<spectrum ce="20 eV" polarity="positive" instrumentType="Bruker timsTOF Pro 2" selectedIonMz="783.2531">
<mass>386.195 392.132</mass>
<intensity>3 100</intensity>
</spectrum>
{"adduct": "[2M+H]+", "formula": "C20H19F2NO5", "groups": "carboxylic acid; amide; methoxy; benzene ring; pyrrolidine", "smiles": "COc1ccc(C(=O)N2C(C(=O)O)CCC2c2ccccc2)cc1OC(F)F"}
